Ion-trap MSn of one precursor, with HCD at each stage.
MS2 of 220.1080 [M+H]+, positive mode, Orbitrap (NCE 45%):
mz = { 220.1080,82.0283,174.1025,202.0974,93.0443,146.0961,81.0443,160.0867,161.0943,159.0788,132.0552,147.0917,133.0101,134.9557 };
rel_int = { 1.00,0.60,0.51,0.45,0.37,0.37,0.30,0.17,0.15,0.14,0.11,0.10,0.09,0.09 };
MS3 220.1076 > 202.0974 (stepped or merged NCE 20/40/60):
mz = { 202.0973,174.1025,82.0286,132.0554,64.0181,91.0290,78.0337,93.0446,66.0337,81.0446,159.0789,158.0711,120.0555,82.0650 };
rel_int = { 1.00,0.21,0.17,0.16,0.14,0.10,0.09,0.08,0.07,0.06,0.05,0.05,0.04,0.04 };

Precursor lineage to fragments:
C11H14N3O2+ -(H2O)-> C11H12N3O+
Formula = C11H13N3O2
Smiles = Cc1ccc(C)n1-c1c(C(=O)O)cnn1C
Name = 5-(2,5-dimethyl-1H-pyrrol-1-yl)-1-methyl-1H-pyrazole-4-carboxylic acid
